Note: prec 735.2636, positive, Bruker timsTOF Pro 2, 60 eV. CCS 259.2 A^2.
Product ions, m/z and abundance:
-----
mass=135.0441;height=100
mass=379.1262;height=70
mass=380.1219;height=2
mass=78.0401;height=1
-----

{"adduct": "[2M+Na]+", "precursor_ion": "C38H40N4NaO10+", "fragments": "379.1262 C19H20N2NaO5+, 135.0441 C8H7O2+", "diagnostic_ions": "135.0441 = methylenedioxybenzyl or methoxybenzoyl", "formula": "C19H20N2O5", "rdbe": "11", "smiles": "COc1cc(C(=O)NC2COc3ccccc3C2)ccc1OCC(N)=O"}
